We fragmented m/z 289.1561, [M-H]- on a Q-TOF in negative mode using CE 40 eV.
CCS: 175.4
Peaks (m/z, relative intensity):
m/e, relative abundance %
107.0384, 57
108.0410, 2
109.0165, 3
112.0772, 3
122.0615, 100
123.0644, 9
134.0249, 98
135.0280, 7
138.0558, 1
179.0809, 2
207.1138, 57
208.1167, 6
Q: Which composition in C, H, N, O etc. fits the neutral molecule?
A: C16H22N2O3
Q: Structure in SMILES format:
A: CCN(CC(=O)Nc1cccc(OC)c1)C(=O)C1CCC1
